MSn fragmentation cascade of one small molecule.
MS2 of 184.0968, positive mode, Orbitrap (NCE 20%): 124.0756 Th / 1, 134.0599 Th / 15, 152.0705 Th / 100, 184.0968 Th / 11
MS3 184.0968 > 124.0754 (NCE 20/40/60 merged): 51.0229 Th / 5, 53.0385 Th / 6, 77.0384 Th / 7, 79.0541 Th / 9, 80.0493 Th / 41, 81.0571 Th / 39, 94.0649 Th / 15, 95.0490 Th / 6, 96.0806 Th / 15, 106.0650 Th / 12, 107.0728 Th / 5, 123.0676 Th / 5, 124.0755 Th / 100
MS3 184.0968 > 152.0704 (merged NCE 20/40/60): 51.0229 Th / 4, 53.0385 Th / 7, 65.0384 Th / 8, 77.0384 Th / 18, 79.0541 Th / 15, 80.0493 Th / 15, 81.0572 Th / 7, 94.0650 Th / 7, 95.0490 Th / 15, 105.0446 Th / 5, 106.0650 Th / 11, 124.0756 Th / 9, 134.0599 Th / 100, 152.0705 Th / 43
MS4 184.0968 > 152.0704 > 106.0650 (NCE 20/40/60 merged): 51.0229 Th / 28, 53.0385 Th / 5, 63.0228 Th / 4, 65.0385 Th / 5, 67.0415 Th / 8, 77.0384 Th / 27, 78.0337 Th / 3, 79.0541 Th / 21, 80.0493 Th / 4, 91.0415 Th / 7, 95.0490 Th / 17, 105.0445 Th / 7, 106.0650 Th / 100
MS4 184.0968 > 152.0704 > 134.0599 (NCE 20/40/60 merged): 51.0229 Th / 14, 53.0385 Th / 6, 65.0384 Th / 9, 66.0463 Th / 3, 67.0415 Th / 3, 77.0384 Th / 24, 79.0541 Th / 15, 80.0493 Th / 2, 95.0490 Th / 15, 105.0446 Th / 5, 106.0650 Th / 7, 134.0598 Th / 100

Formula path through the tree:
C9H14NO3+ -(C2H4O2)-> C7H10NO+
C9H14NO3+ -(CH4O)-> C8H10NO2+ -(CH2O2)-> C7H8N+
C9H14NO3+ -(CH4O)-> C8H10NO2+ -(H2O)-> C8H8NO+
- Fragmented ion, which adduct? [M+H]+
- Molecular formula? C9H13NO3
- Which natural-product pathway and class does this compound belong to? Alkaloids / Nicotinic acid alkaloids
- Compound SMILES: COCc1c(CO)cnc(C)c1O
- Give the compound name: Ginkgotoxin
- Known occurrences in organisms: Ginkgo biloba
